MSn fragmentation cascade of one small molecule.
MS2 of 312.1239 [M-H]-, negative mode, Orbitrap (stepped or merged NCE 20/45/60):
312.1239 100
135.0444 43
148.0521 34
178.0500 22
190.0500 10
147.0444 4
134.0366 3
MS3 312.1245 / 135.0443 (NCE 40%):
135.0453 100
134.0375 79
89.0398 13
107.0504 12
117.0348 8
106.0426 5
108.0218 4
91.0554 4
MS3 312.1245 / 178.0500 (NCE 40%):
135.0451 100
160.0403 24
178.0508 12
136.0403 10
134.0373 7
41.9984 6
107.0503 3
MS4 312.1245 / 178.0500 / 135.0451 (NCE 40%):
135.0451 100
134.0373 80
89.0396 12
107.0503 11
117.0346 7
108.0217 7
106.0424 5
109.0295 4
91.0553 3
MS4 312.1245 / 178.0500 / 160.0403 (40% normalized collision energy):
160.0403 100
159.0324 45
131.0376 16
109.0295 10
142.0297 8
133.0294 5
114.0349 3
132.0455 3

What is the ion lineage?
C18H18NO4-, minus C10H11NO2 gives C8H7O2-
C18H18NO4-, minus C9H10O gives C9H8NO3-, minus CHNO gives C8H7O2-
C18H18NO4-, minus C9H10O gives C9H8NO3-, minus H2O gives C9H6NO2-
Which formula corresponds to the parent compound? C18H19NO4. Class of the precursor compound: Phenols. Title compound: N-Caffeoyl O-methyltyramine. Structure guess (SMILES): COc1ccc(CCNC(=O)C=Cc2ccc(O)c(O)c2)cc1.
